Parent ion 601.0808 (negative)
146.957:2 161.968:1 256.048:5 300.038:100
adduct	[2M-H]-
formula	C12H15NO4S2
fragments	300.038 C12H14NO4S2-; 256.048 C11H14NO2S2-
smiles	O=C(O)C1CC12CCN(S(=O)(=O)c1cccs1)CC2
instrument	Bruker timsTOF Pro 2
collision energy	40 eV
ccs	216.0
